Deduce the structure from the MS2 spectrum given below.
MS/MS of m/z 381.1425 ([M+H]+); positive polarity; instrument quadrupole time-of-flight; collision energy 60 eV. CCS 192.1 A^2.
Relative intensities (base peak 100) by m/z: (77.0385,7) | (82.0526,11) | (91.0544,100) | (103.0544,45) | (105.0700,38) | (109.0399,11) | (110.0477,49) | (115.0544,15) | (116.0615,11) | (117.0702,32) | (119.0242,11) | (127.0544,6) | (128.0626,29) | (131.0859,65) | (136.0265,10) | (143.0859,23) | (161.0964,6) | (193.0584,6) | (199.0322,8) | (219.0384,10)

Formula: C19H19F3N2O3
Smiles: O=C(Nc1ccc(OCC(F)(F)F)nc1)C1(c2ccccc2)CCOCC1
